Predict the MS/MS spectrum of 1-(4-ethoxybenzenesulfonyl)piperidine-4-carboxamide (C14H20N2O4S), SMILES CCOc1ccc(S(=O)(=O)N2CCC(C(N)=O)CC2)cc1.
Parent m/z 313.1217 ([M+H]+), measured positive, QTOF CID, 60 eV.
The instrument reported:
peaks = [(65.039, 25), (77.039, 100), (80.050, 3), (81.033, 18), (82.065, 13), (91.054, 62), (92.026, 16), (93.033, 11), (93.069, 3), (94.065, 4), (103.054, 11), (109.029, 59), (111.092, 3), (121.065, 34), (149.071, 4)]
